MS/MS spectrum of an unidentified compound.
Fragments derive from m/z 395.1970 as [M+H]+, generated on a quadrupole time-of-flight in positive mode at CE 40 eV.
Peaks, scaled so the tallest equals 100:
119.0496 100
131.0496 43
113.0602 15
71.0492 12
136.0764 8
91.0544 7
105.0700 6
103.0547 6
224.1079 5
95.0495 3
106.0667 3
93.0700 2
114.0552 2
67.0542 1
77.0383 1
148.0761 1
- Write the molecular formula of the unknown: C23H26N2O4
- Annotated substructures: carboxylic acid; amide; benzene ring
- Structure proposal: C(=O)(CC(NC(=O)c1ccc(C)cc1)c1ccccc1)NC1(CC(=O)O)CCC1
- Identified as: 2-(1-{3-[(4-methylphenyl)formamido]-3-phenylpropanamido}cyclobutyl)acetic acid
